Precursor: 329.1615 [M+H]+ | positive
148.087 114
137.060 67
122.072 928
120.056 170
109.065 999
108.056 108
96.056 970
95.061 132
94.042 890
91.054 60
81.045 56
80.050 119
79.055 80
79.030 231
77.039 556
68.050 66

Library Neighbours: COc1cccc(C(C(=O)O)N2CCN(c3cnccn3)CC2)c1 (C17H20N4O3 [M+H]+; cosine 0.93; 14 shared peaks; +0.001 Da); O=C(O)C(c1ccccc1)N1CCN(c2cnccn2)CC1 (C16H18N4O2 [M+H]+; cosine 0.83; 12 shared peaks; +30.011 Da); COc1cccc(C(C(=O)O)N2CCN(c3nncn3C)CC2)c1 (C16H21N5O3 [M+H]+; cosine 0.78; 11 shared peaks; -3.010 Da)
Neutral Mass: 328.1535
Formula: C17H20N4O3
Smiles: COc1cccc(C(C(=O)O)N2CCN(c3ncccn3)CC2)c1
Instrument: Bruker timsTOF Pro 2
Collision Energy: 60 eV
Ccs: 179.3
